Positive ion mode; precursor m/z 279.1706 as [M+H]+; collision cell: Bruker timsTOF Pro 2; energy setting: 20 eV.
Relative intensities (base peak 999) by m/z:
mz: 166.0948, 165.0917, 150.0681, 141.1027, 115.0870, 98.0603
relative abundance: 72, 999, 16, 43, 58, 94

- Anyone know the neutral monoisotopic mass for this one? 278.1630
- Precursor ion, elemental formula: C15H23N2O3+
- Top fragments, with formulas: 165.0917 C10H13O2+; 141.1027 C7H13N2O+; 115.0870 C5H11N2O+; 98.0603 C5H8NO+
- How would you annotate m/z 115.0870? C5H11N2O+
- Seeing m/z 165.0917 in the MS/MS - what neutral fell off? C5H10N2O
- Which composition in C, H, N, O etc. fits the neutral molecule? C15H22N2O3
- Calc. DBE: 6
- Identify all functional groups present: methoxy; urea; benzene ring; pyrrolidine
- Connectivity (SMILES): O=C(NC(C)c1ccc(OC)c(OC)c1)N1CCCC1
